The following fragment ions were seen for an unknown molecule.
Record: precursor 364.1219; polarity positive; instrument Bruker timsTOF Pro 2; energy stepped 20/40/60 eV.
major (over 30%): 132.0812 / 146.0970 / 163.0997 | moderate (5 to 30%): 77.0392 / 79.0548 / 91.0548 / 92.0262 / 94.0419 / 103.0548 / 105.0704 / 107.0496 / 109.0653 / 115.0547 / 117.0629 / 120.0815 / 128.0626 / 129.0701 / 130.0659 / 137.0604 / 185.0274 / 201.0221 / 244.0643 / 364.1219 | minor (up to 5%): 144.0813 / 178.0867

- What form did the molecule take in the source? [M+H]+
- PRECURSOR_FORMULA: C18H22NO5S+
- Which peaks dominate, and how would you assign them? 163.0997 C10H13NO+, 146.0970 C10H12N+, 132.0812 C9H10N+
- State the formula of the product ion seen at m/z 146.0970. C10H12N+
- Loss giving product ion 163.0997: C8H9O4S
- Informative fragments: 91.0548 = benzyl/tropylium; 77.0392 = phenyl
- Assigned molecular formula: C18H21NO5S
- SMILES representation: COc1ccc(OC)c(S(=O)(=O)N2CCOC(c3ccccc3)C2)c1
